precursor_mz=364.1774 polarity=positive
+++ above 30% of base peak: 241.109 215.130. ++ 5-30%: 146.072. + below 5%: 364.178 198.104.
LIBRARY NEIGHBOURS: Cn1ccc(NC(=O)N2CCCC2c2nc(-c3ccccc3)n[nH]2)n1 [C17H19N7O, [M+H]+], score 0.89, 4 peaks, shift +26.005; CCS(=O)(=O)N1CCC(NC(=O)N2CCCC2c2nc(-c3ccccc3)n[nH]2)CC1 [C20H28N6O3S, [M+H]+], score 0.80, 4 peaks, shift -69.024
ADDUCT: [M+H]+
NEUTRAL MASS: 363.1695
FORMULA: C20H21N5O2
FRAGMENTS: 241.109 C13H13N4O+, 215.130 C12H15N4+, 146.072 C8H8N3+
RDBE: 13
SMILES: COc1ccc(NC(=O)N2CCCC2c2nc(-c3ccccc3)n[nH]2)cc1
INSTRUMENT: Bruker timsTOF Pro 2
COLLISION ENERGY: 20 eV
CCS: 192.1
